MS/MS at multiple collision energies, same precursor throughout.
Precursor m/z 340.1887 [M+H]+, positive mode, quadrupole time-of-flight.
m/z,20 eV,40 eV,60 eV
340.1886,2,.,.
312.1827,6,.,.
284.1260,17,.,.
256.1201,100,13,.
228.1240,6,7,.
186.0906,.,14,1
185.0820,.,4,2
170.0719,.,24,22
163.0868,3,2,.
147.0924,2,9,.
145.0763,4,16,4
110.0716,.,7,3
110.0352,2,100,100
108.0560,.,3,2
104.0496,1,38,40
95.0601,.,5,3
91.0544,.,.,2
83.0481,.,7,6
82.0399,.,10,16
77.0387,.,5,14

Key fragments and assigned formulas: 284.1260 C13H14N7O+, 110.0352 C4H4N3O+, 104.0496 C7H6N+, 82.0399 C3H4N3+, 77.0387 C6H5+
Give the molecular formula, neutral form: C17H21N7O
Name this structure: N-(1-tert-butyl-1H-pyrazol-4-yl)-2-(5-phenyl-2H-1,2,3,4-tetrazol-2-yl)propanamide
Tentative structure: CC(C(=O)Nc1cnn(C(C)(C)C)c1)n1nnc(-c2ccccc2)n1
